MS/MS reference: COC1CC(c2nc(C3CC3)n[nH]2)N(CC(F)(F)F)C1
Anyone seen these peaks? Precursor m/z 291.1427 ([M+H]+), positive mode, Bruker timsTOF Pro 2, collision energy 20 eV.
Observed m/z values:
Peak m/z|height
110.072|0.17
136.088|0.17
150.054|0.14
156.064|0.19
160.088|0.16
182.080|0.57
259.117|0.39
291.143|1.00
Collision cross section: 160.0
